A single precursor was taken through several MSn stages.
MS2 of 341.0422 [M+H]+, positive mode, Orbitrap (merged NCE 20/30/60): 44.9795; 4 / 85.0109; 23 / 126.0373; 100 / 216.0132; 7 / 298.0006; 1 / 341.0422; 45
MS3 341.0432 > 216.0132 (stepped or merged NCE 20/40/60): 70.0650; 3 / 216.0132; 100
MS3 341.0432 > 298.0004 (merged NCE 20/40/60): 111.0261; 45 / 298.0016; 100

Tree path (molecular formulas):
C13H18BrN4S+ -(C6H7NS)-> C7H11BrN3+
C13H18BrN4S+ -(C2H5N)-> C11H13BrN3S+
Formula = C13H17BrN4S
Smiles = c1(C)nc(C)sc1CN1CC(Cn2cc(Br)cn2)C1
